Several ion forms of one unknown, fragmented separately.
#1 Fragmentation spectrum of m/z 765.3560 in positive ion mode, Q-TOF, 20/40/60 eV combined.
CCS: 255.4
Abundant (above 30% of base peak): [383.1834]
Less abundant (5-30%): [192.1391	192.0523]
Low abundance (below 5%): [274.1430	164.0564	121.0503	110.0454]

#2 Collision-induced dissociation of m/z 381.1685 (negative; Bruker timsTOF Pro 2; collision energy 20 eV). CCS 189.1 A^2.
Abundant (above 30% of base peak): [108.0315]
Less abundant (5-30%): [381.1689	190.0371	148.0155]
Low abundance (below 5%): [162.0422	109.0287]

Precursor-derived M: 382.1744 from 765.3560 as [2M+H]+, 382.1758 from 381.1685 as [M-H]-.
Molecular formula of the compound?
C19H22N6O3
Major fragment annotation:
from the [2M+H]+ precursor, 383.1834 C19H23N6O3+, 192.1391 C12H18NO+, 192.0523 C7H6N5O2+, 164.0564 C6H6N5O+
SMILES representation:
COc1cccc(C2CCN(C(=O)CCc3nc(-c4nnc[nH]4)no3)CC2)c1
Give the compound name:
1-[4-(3-methoxyphenyl)piperidin-1-yl]-3-[3-(4H-1,2,4-triazol-3-yl)-1,2,4-oxadiazol-5-yl]propan-1-one
